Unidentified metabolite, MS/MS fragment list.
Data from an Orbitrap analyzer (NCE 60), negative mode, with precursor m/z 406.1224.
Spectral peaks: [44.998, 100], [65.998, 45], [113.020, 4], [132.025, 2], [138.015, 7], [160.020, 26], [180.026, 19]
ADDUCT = [M+HCOO]-
FORMULA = C18H17F2N3O3
SMILES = o1nc(CNC(=O)CCc2c(C)noc2C)cc1-c1ccc(F)cc1F
